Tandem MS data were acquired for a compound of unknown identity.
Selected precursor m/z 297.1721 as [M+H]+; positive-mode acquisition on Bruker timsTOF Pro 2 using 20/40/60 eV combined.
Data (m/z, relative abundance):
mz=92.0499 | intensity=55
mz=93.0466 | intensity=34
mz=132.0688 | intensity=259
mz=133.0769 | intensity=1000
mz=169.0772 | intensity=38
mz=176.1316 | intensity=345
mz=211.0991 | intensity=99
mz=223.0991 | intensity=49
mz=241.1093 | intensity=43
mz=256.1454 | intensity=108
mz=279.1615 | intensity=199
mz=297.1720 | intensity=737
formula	C17H20N4O
smiles	Cc1nccc(C(=O)N2CC(C(C)C)Nc3ccccc32)n1
